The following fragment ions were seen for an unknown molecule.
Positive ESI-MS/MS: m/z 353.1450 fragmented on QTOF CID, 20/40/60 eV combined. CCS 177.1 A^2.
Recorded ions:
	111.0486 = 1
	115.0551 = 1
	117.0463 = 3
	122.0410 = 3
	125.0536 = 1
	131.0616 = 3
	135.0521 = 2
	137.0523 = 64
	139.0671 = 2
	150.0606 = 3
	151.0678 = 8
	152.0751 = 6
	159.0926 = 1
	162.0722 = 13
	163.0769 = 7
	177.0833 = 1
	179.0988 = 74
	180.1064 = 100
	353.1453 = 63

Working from [M+H]+: M = 353.1450 - 1.0073 = 352.1377 Da.
Candidate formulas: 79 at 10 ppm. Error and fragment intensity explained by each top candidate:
C13H22F2N4O3S -1.0 ppm, 100%
C16H21FN4O2S +2.3 ppm, 100%
C13H19F3N4O4 +5.3 ppm, 100%
While C16H21FN4O2S and C13H19F3N4O4 explain an equal share of the peaks, the assignment goes to C16H21FN4O2S (+2.3 ppm, RDBE 8).
Product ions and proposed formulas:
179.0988 C10H12FN2+, loss of C6H10N2O2S
162.0722 C10H9FN+, loss of C6H13N3O2S
151.0678 C8H8FN2+, loss of C8H14N2O2S
137.0523 C7H6FN2+, loss of C9H16N2O2S
Taken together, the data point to N-[2-fluoro-6-(pyrrolidin-1-yl)phenyl]-1-(propan-2-yl)-1H-imidazole-4-sulfonamide (C16H21FN4O2S; CC(C)n1cnc(S(=O)(=O)Nc2c(F)cccc2N2CCCC2)c1).
